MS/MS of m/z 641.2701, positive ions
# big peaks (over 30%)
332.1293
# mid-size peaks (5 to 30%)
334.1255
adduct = [2M+Na]+
formula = C16H23NO3S
rdbe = 6
instrument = Bruker timsTOF Pro 2
collision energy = 20 eV
ccs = 238.3
